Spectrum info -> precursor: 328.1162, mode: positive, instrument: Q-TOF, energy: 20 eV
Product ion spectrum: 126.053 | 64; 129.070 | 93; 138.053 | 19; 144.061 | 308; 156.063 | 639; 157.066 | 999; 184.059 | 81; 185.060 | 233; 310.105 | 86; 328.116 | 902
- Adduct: [M+H]+
- Which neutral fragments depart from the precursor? H2O (water) to 310.105
- What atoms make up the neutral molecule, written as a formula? C16H16F3NO3
- SMILES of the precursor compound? CC(O)(CNC(=O)COc1ccc2ccccc2c1)C(F)(F)F
